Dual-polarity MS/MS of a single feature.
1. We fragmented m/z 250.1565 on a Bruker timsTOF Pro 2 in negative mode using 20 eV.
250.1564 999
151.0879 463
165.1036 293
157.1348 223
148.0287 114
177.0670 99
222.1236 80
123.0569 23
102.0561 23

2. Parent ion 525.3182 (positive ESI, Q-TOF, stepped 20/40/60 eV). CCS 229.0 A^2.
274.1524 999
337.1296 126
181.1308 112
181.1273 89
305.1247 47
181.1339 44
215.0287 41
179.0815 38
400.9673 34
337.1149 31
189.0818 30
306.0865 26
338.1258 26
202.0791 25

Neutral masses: 251.1638 from 250.1565 as [M-H]-, 251.1645 from 525.3182 as [2M+Na]+.
formula	C13H21N3O2
fragments	from the [2M+Na]+ precursor, 274.1524 C13H21N3NaO2+; 181.1308 C8H18N2NaO+; 179.0815 C9H11N2O2+
smiles	CCN(CC(=O)NC(C)(C)C)C(=O)c1ccc[nH]1
